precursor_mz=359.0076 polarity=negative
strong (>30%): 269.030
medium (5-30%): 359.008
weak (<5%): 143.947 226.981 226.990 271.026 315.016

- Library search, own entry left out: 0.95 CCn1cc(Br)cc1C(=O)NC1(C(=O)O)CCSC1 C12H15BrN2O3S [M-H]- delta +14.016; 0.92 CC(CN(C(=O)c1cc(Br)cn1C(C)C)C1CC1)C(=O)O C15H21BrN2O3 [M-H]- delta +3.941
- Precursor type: [M-H]-
- Composition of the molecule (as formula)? C13H17BrN2O3S
- The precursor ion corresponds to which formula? C13H16BrN2O3S-
- Name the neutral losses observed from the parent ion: CO2 (carbon dioxide) to 315.016
- Give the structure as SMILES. CC(C)n1cc(Br)cc1C(=O)NC1(C(=O)O)CCSC1
- MS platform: Bruker timsTOF Pro 2
- Energy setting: 20 eV
- Collision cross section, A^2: 179.8
